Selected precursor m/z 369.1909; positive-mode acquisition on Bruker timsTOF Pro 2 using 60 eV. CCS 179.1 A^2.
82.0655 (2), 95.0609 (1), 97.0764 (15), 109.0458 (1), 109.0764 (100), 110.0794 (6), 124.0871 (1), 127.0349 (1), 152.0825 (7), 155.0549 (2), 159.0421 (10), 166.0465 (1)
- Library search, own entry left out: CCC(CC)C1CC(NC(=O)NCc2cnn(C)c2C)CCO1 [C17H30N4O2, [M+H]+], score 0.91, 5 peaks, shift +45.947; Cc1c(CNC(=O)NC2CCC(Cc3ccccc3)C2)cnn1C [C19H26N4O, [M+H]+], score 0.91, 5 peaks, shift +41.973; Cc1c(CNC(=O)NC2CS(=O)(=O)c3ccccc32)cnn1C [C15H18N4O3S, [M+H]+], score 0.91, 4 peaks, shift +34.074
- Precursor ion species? [M+H]+
- Possible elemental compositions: C20H24N4O3 (-3.3 ppm), C18H23F3N4O (+3.3 ppm), C14H30FN4O2PS (+6.8 ppm), C17H31ClF2N2S (-7.7 ppm), C14H26F2N4O5 (-9.5 ppm); 58 CHNOPSFCl formulas within 10 ppm
- Neutral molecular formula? C18H23F3N4O
- Best-matching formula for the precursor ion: C18H24F3N4O+
- Annotate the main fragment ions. 159.0421 C8H6F3+; 109.0764 C6H9N2+; 97.0764 C5H9N2+
- What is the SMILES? Cc1c(CNC(=O)NC(c2ccc(C(F)(F)F)cc2)C(C)C)cnn1C
- Putative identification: 3-[(1,5-dimethyl-1H-pyrazol-4-yl)methyl]-1-{2-methyl-1-[4-(trifluoromethyl)phenyl]propyl}urea
